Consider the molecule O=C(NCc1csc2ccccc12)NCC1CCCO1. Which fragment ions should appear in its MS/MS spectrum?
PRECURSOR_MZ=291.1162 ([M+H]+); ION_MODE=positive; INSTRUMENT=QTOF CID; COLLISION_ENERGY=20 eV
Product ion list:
102.092 [100](C5H12NO+) 147.027 [25](C9H7S+) 85.065 [19](C5H9O+) 291.116 [5](C15H19N2O2S+) 157.097 [3](C7H13N2O2+)
